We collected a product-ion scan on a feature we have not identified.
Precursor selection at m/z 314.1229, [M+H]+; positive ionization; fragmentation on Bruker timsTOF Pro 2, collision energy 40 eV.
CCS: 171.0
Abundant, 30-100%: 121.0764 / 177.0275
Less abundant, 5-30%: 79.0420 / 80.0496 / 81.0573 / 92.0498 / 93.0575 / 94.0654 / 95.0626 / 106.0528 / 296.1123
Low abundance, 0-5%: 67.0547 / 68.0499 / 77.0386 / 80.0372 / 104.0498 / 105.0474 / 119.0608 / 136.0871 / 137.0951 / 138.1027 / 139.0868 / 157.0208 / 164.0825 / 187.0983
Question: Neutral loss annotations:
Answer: H2O (water) to 296.1123
Question: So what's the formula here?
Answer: C13H14F3N5O
Question: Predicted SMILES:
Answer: CN(C)c1ccc(NC(=O)c2cnn(CC(F)(F)F)c2)nc1
